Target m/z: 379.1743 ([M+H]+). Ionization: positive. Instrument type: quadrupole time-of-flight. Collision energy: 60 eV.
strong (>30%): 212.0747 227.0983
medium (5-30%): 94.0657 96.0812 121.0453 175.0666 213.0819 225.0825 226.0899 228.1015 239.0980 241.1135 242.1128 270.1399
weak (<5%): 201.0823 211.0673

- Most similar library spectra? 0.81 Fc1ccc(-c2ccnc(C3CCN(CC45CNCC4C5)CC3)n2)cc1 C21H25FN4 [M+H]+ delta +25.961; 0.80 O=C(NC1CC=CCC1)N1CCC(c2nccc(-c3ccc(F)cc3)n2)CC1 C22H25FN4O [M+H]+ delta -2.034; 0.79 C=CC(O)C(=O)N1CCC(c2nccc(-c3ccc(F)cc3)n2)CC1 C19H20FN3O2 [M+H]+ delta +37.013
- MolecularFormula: C19H21F3N4O
- Formula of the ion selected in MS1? C19H22F3N4O+
- Fragment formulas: 227.0983 C14H12FN2+; 213.0819 C13H10FN2+; 212.0747 C13H9FN2+
- Please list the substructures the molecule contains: amide; tertiary amine; benzene ring; piperidine; pyrimidine; aryl fluoride
- Please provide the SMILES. O=C(CN1CCC(c2nccc(-c3ccc(F)cc3)n2)CC1)NCC(F)F
